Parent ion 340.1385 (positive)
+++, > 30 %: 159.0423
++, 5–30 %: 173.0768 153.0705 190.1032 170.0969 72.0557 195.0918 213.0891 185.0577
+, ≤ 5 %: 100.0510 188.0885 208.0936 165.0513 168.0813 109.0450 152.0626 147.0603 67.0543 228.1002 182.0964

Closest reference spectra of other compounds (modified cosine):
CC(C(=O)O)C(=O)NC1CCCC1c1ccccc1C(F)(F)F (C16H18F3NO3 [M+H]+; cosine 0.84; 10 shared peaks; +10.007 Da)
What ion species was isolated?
[M+H]+
Top-ranked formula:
C15H16F3N5O
Main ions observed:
213.0891 C12H12F3+, 190.1032 C12H13FN+, 185.0577 C10H8F3+, 170.0969 C12H12N+, 159.0423 C8H6F3+
Functional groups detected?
amide, benzene ring, trifluoromethyl
What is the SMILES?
O=C(Cn1cnnn1)NC1CCCC1c1ccccc1C(F)(F)F
Which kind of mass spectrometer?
Bruker timsTOF Pro 2
Energy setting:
40 eV
CCS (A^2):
175.9
